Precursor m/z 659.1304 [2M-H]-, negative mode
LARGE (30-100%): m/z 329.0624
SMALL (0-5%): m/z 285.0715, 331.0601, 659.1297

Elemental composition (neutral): C13H15FN2O5S. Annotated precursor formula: C26H29F2N4O10S2-. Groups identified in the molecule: carboxylic acid, amide, sulfonamide, benzene ring, aryl fluoride. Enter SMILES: NC(=O)C1CCC(NS(=O)(=O)c2ccc(C(=O)O)cc2F)C1. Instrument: Bruker timsTOF Pro 2. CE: 20 eV. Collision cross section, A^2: 229.9.
